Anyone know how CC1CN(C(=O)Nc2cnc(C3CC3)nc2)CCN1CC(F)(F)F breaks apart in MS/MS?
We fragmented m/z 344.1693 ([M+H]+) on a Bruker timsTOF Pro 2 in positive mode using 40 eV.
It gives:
over 30% | 162.0669
5 to 30% | 134.0354	183.1110
up to 5% | 126.0533
Ion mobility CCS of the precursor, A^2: 185.9
